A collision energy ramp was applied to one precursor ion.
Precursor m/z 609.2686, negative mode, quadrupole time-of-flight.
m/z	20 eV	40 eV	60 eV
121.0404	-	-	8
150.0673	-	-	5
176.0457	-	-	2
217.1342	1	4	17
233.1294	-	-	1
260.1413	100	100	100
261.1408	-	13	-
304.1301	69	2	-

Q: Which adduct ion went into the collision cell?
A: [2M-H]-
Q: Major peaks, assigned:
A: 304.1301 C15H18N3O4-, 260.1413 C14H18N3O2-, 217.1342 C13H17N2O-
Q: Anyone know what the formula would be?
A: C15H19N3O4
Q: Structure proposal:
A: NC(=O)c1ccc(CNC(=O)C(C(=O)O)C2CCCC2)cn1
Q: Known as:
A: 2-{[(6-carbamoylpyridin-3-yl)methyl]carbamoyl}-2-cyclopentylacetic acid
